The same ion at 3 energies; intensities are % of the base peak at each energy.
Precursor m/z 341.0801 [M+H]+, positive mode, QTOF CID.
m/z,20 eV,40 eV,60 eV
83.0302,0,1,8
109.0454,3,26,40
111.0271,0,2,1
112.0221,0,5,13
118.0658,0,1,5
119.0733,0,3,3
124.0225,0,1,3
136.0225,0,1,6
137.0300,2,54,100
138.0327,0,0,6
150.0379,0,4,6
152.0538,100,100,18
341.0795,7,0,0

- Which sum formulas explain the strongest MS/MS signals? 109.0454 C7H6F+
- Proposed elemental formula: C15H17FN2O2S2
- SMILES: C1CCC1(NS(=O)(=O)Cc1ccccc1F)c1nc(C)cs1
